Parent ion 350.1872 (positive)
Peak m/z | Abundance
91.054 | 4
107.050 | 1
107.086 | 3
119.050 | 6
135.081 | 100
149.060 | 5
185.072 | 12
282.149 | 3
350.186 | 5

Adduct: [M+H]+
Neutral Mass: 349.1790
Formula: C21H23N3O2
Groups: amide; benzene ring; pyrazole
Smiles: CCOc1ccccc1CN(C)C(=O)c1ccc(Cn2cccn2)cc1
Instrument: Bruker timsTOF Pro 2
Collision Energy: 20 eV
Ccs: 190.0
